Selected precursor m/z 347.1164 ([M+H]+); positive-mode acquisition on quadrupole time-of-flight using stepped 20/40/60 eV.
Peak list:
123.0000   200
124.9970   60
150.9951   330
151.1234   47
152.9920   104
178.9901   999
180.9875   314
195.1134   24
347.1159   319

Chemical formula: C18H19ClN2O3. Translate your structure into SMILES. O=C(c1ccc(Cl)c2occc12)N1CCCC(N2CCCC2=O)C1.
